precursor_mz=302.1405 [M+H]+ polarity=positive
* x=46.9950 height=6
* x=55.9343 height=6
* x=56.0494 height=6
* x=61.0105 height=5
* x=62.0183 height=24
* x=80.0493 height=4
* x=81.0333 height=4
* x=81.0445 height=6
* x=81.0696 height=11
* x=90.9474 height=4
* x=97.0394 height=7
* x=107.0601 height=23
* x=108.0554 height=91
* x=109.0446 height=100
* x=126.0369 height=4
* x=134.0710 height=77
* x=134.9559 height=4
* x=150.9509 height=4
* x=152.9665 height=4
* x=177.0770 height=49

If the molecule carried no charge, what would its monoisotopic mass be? 301.1339. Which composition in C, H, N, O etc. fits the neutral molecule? C15H16FN5O. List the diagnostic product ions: 109.0446 = fluorobenzyl. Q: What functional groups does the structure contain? urea; benzene ring; aryl fluoride. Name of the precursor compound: 1-[(4-fluorophenyl)methyl]-3-[1-(pyrazin-2-yl)azetidin-3-yl]urea. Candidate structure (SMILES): O=C(NCc1ccc(F)cc1)NC1CN(c2cnccn2)C1. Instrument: Orbitrap ID-X. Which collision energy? NCE 60.
